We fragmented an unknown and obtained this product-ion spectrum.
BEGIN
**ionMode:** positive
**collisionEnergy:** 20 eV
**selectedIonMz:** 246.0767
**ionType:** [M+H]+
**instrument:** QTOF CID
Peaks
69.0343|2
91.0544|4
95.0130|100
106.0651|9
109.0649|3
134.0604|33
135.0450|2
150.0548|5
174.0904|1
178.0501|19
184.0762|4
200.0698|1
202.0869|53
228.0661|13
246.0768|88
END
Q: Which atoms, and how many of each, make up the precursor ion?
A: C13H12NO4+
Q: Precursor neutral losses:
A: H2O (water) to 228.0661; CO2 (carbon dioxide) to 202.0869
Q: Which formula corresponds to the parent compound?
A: C13H11NO4
Q: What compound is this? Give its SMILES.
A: Cc1cc(NC(=O)c2ccoc2)ccc1C(=O)O
